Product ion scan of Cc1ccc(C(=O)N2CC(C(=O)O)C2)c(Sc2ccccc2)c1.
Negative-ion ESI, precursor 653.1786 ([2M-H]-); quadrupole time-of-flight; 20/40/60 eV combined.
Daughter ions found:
326.085 100 C18H16NO3S-
282.097 23 C17H16NOS-
132.081 11 C9H10N-
189.038 4 C11H9OS-
179.054 4
197.043 3 C13H9S-
92.051 3
Ion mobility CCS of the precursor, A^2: 248.1
